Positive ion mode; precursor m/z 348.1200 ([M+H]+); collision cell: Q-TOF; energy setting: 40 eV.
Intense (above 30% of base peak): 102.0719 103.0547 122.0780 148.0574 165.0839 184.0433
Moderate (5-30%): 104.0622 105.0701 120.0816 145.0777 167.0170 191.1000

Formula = C14H19F2N3O3S
Smiles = CC(NC(=O)N1CCCC1C(F)F)c1cccc(S(N)(=O)=O)c1
